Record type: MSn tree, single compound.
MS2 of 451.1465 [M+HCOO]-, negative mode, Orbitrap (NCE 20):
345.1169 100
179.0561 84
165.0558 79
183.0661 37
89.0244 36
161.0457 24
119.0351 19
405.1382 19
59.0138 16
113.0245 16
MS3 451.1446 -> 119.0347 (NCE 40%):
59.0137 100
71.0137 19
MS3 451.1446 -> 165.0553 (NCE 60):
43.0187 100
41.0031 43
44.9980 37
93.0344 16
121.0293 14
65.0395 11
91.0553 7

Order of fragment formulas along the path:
C18H27O13- -(C14H20O9)-> C4H7O4-
C18H27O13- -(C9H18O10)-> C9H9O3-
Which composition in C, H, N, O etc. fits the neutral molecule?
C17H26O11
What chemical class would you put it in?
Lipids and lipid-like molecules > Prenol lipids > Terpene glycosides
Predicted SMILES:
CC(=O)OC1(C)CC(O)C2(O)C=COC(OC3OC(CO)C(O)C(O)C3O)C12
Any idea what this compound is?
8-O-Acetylharpagide
